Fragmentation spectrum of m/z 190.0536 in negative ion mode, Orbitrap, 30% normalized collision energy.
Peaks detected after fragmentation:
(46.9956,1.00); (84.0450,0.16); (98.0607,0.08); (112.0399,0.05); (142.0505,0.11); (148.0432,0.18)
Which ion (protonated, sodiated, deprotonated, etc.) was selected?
[M-H]-
Elemental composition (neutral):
C7H13NO3S
Elucidated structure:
CSCCC(NC(C)=O)C(=O)O
What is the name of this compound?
N-Acetyl-L-methionine
